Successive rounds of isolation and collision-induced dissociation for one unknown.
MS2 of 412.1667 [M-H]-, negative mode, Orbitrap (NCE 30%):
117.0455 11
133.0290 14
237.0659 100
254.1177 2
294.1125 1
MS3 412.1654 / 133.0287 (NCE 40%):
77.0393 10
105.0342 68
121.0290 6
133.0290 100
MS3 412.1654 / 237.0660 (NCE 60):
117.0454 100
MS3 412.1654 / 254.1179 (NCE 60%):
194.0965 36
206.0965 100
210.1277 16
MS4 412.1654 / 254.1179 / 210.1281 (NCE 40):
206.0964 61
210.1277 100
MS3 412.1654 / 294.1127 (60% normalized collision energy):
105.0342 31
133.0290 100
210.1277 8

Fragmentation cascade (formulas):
C25H22N3O3-, minus C17H17N3O gives C8H5O2-
C25H22N3O3-, minus C11H13NO gives C14H9N2O2-
C25H22N3O3-, minus C9H6N2O gives C16H16NO2-, minus CO2 gives C15H16N-
C25H22N3O3-, minus C7H6N2 gives C18H16NO3-
FORMULA	C25H23N3O3
SMILES	CCc1cccc(C)c1NC(=O)COc1ccccc1C(=O)Nc1ccc(C#N)cc1
